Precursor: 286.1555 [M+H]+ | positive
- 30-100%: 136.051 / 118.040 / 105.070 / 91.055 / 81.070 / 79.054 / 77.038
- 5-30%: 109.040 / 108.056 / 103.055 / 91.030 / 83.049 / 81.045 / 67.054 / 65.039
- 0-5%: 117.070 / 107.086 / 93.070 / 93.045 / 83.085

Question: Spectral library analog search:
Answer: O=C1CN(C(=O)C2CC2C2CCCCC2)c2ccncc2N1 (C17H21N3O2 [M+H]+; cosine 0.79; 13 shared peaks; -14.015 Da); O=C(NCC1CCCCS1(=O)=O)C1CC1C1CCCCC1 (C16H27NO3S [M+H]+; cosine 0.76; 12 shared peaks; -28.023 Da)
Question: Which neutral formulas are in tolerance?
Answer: C8H21ClFN7O (+0.7 ppm), C11H22F3N3S (-1.5 ppm), C16H19N3O2 (+1.7 ppm); 20 CHNOPSFCl formulas within 10 ppm
Question: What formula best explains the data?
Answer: C16H19N3O2
Question: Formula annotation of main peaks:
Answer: 136.051 C6H6N3O+, 118.040 C6H4N3+, 91.030 C5H3N2+, 81.070 C6H9+, 81.045 C4H5N2+, 79.054 C6H7+, 67.054 C5H7+, 65.039 C5H5+
Question: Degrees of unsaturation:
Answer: 9
Question: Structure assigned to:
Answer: 3-[5-(2-cyclohexylcyclopropyl)-1,2,4-oxadiazol-3-yl]-1,2-dihydropyridin-2-one
Question: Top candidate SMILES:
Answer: O=c1[nH]cccc1-c1noc(C2CC2C2CCCCC2)n1
Question: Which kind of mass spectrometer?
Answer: Bruker timsTOF Pro 2
Question: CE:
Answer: 60 eV
Question: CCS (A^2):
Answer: 174.2
